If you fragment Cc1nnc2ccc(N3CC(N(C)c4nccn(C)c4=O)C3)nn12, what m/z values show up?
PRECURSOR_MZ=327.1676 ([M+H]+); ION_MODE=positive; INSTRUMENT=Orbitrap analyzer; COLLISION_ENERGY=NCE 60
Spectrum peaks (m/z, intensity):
peaks <- data.frame(Mz = c(164.0816, 178.0974, 162.0772, 80.0491, 188.0931, 135.0662, 92.0491, 57.0445, 119.0600, 118.0522, 125.0706, 149.0580, 53.0384, 137.0706, 147.0662, 134.0710),
  rel = c(100, 10, 10, 9, 8, 6, 5, 5, 4, 4, 3, 3, 3, 3, 3, 2),
  ann = c("C8H10N3O+", "C9H12N3O+", "C7H8N5+", NA, "C9H10N5+", "C6H7N4+", NA, NA, NA, NA, NA, NA, "C4H5+", "C7H9N2O+", "C7H7N4+", "C7H8N3+"))
